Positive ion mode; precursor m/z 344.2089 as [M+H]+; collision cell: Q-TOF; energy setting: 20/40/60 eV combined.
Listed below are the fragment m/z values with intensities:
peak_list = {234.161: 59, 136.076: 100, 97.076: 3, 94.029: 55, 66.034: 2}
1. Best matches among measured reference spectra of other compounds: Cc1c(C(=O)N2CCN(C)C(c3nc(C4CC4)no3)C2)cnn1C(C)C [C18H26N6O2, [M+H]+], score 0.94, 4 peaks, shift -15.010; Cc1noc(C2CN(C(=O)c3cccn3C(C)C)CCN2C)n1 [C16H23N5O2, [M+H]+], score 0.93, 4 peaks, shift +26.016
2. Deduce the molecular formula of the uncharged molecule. C18H25N5O2
3. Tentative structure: CC(C)n1cccc1C(=O)N1CCN(C)C(c2nc(C3CC3)no2)C1
4. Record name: 2-(3-cyclopropyl-1,2,4-oxadiazol-5-yl)-1-methyl-4-[1-(propan-2-yl)-1H-pyrrole-2-carbonyl]piperazine
